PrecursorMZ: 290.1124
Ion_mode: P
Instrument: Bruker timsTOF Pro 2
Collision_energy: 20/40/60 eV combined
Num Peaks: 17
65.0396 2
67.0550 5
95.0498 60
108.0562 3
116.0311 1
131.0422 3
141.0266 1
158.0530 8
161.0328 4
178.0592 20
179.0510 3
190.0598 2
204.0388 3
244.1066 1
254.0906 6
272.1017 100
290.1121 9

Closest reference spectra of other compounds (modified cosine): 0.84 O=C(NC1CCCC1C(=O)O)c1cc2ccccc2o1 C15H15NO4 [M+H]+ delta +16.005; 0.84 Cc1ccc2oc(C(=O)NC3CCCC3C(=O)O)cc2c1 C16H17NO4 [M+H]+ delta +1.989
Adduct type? [M+H]+
Which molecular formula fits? C12H14F3N3O2
Which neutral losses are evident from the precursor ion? H2O (water) to 272.1017; H4O2 (two waters) to 254.0906
Suggested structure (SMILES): Cc1cc(C(F)(F)F)nc(NC2CCCC2C(=O)O)n1
Chemical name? rac-(1R,2S)-2-{[4-methyl-6-(trifluoromethyl)pyrimidin-2-yl]amino}cyclopentane-1-carboxylic acid
